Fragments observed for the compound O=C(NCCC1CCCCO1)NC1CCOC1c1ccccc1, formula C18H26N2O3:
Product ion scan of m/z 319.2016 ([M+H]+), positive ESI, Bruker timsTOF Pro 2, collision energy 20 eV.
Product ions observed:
(111.081,0.03) "C7H11O+";(130.123,0.25) "C7H16NO+";(146.097,0.03) "C10H12N+";(147.081,0.08) "C10H11O+";(156.102,0.08) "C8H14NO2+";(164.108,0.83) "C10H14NO+";(319.202,1.00) "C18H27N2O3+".
